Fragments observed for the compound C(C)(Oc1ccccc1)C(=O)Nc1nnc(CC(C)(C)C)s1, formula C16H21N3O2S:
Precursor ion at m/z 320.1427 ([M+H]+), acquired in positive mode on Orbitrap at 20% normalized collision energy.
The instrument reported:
320.1429	1000
198.1061	315
227.1090	112
172.0905	74
121.0649	22
